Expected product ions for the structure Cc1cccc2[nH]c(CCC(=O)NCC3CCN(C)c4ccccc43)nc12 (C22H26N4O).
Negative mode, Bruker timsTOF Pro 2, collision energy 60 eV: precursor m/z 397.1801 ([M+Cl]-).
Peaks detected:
# s, over 30%
157.077
# m, 5 to 30%
131.062 / 144.070 / 184.087 / 185.071 / 202.098
Ion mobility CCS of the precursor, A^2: 199.5
